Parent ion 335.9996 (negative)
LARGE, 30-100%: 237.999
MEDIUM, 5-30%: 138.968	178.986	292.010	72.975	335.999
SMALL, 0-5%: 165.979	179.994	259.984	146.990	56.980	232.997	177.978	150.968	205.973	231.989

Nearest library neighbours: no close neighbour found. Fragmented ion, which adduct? [M-H]-. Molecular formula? C14H11NO5S2. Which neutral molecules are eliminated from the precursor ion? CO2 (carbon dioxide) to 292.010. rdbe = 10. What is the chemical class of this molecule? Organoheterocyclic compounds / Bi- and oligothiophenes. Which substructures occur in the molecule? carboxylic acid, ester, amide, methoxy, thiophene. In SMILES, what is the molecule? c1ccsc1-c1cc(NC(=O)C=CC(=O)O)c(C(=O)OC)s1. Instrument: Orbitrap ID-X. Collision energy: NCE 15/20/60 merged.
